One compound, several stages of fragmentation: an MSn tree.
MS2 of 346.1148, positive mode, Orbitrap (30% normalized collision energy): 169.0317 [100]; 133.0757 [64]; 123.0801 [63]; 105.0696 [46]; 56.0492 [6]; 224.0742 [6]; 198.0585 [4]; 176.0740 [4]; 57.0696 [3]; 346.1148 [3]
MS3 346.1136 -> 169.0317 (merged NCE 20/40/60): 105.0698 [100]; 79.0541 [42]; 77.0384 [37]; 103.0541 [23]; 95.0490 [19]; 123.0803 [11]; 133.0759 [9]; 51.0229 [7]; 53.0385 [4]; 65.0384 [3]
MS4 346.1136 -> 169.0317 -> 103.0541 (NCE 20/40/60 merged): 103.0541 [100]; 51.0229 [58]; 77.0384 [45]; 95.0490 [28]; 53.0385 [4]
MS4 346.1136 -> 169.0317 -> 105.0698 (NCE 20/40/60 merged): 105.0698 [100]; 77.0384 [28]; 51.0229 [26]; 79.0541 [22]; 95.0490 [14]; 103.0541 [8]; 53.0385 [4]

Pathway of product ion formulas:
C15H24NO4S2+ -(C7H15NO2S)-> C8H9O2S+ -(H2O2S)-> C8H7+
C15H24NO4S2+ -(C7H15NO2S)-> C8H9O2S+ -(O2S)-> C8H9+
{"adduct": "[M+H]+", "formula": "C15H23NO4S2", "smiles": "Cc1ccc(C)c(S(=O)(=O)N2CC(S(=O)(=O)CC(C)C)C2)c1"}
